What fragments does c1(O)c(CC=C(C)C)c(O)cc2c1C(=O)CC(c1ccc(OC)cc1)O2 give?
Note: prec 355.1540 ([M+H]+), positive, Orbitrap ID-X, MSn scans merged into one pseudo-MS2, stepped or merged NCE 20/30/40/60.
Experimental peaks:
68.997 (102), 81.033 (91), 92.997 (142), 99.008 (55), 165.018 (999), 183.029 (176), 299.092 (331), 355.155 (87)
